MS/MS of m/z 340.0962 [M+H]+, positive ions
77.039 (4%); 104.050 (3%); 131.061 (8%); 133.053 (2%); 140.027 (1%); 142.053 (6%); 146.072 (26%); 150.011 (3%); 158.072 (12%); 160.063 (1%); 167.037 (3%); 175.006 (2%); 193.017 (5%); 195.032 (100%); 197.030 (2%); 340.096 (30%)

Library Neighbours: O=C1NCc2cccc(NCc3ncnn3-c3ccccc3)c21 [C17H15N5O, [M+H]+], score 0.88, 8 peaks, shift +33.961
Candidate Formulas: C17H14ClN5O (+0.7 ppm), C14H15ClFN5O2 (-2.7 ppm), C14H18ClN5OS (-9.2 ppm); 88 CHNOPSFCl formulas within 10 ppm
Formula: C17H14ClN5O
Precursor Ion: C17H15ClN5O+
Name: 4-chloro-7-{[(1-phenyl-1H-1,2,4-triazol-5-yl)methyl]amino}-2,3-dihydro-1H-isoindol-1-one
Smiles: O=C1NCc2c(Cl)ccc(NCc3ncnn3-c3ccccc3)c21
Instrument: Bruker timsTOF Pro 2
Collision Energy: 20/40/60 eV combined
Ccs: 176.9
